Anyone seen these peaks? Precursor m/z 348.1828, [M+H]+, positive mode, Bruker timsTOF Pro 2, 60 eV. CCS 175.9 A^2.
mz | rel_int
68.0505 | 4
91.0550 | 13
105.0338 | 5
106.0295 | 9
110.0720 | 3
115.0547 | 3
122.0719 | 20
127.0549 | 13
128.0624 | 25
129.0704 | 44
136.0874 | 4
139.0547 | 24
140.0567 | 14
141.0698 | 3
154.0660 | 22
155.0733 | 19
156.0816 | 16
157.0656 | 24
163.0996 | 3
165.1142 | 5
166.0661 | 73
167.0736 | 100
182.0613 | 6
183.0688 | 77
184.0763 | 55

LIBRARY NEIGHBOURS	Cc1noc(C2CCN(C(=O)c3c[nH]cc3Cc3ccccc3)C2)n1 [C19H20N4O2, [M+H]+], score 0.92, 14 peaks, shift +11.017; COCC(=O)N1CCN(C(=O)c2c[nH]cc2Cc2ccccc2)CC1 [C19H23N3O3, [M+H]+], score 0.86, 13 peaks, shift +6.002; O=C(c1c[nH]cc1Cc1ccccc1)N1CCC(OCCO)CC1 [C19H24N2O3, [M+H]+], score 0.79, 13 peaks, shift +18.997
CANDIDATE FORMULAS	C20H21N5O (+2.6 ppm), C10H27FN5O5P (+6.2 ppm), C13H26N5O4P (+9.5 ppm); 38 CHNOPSFCl formulas within 10 ppm
FORMULA	C20H21N5O
SMILES	O=C(c1c[nH]cc1Cc1ccccc1)N1CCn2c(nnc2C2CC2)C1
